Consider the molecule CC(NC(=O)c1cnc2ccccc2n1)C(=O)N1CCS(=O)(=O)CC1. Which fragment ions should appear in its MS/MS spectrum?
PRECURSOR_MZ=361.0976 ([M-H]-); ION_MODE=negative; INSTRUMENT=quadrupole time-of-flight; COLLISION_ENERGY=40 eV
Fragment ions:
30-100%:
111.0566 [C5H7N2O-], 113.0349 [C4H5N2O2-], 129.0453, 138.0430 [C6H6N2O2-], 139.0507 [C6H7N2O2-], 200.0826 [C11H10N3O-]
5-30%:
90.9861 [C2H3O2S-], 102.0351
CCS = 182.1
